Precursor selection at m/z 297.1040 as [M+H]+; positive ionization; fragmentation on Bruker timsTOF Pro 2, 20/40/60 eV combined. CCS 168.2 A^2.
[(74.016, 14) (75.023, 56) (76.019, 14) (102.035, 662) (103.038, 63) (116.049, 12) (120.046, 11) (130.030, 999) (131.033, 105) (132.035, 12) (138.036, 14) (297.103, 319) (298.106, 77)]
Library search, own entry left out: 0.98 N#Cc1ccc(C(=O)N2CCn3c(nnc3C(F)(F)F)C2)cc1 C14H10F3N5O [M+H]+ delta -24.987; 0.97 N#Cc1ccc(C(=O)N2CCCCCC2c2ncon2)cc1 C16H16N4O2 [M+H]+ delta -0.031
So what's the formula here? C17H13FN2O2
Peak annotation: 75.023 C6H3+
Report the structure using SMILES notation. CC1CN(C(=O)c2cccc(C#N)c2)c2ccc(F)cc2O1
What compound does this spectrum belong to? 3-(7-fluoro-2-methyl-3,4-dihydro-2H-1,4-benzoxazine-4-carbonyl)benzonitrile
